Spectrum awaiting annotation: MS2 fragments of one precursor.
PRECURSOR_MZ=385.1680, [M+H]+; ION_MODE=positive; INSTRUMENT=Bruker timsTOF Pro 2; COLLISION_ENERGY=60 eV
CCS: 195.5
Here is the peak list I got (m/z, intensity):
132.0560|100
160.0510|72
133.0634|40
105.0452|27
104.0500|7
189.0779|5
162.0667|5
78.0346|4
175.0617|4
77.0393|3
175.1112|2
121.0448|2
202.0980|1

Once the [M+H]+ adduct is accounted for, M = 385.1680 - 1.0073 = 384.1607 Da.
Elemental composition C20H21FN4O3 (+2.5 ppm, RDBE 12), picked from 99 formulas within 10 ppm.
Explaining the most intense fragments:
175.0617 C8H7N4O+, loss of C12H15FO2
162.0667 C8H8N3O+, loss of C12H14FNO2
160.0510 C8H6N3O+, loss of C12H16FNO2
133.0634 C9H9O+, loss of C11H13FN4O2
132.0560 C7H6N3+, loss of C13H16FNO3
Annotation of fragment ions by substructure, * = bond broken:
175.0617 *NC(=O)c1cc2cnn(*)c2nc1C
162.0667 *C(=O)c1cc2cnn(*)c2nc1C
160.0510 *C(=O)c1cc2cnn(*)c2nc1C
132.0560 *c1cc2cnn(*)c2nc1C
Final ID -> Cc1nc2c(cnn2C(C)C)cc1C(=O)NCC(C(=O)O)c1ccc(F)cc1 | C20H21FN4O3
